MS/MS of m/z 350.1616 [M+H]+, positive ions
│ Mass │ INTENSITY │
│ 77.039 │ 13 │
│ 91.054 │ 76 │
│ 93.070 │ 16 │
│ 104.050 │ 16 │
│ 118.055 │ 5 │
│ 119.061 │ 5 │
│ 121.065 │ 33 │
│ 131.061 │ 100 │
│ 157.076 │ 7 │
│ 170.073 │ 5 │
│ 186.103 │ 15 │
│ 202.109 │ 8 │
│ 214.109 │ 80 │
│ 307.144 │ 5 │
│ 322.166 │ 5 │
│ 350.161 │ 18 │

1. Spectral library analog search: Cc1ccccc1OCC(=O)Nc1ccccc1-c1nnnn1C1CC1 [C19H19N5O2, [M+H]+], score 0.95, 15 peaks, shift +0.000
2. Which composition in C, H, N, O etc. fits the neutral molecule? C19H19N5O2
3. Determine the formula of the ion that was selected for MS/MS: C19H20N5O2+
4. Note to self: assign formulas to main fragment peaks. 214.109 C11H12N5+, 121.065 C8H9O+, 91.054 C7H7+
5. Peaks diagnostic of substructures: 77.039 = phenyl
6. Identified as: N-[2-(1-cyclopropyl-1H-1,2,3,4-tetrazol-5-yl)phenyl]-2-(4-methylphenoxy)acetamide
7. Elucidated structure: Cc1ccc(OCC(=O)Nc2ccccc2-c2nnnn2C2CC2)cc1
8. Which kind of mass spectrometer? Bruker timsTOF Pro 2
9. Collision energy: stepped 20/40/60 eV
10. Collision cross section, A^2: 180.9
